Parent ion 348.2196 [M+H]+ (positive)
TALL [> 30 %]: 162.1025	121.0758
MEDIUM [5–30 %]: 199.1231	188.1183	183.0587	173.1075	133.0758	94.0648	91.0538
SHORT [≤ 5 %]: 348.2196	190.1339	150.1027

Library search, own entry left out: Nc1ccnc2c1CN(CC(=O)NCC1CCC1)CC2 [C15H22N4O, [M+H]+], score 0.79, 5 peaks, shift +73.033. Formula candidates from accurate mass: C18H26FN5O (+0.5 ppm), C18H34FNS2 (+1.9 ppm), C21H25N5 (+3.8 ppm), C17H30FNO5 (+4.4 ppm), C17H31ClFN3O (-4.7 ppm); 11 CHNOPSFCl formulas within 5 ppm. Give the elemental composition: C21H25N5. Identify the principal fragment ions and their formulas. 162.1025 C9H12N3+; 133.0758 C8H9N2+; 121.0758 C7H9N2+. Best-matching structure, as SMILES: Cc1nc2c(c(N3CC(n4c(C(C)C)nc5ccccc54)C3)n1)CCC2. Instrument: Orbitrap ID-X. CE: 60% (normalized).
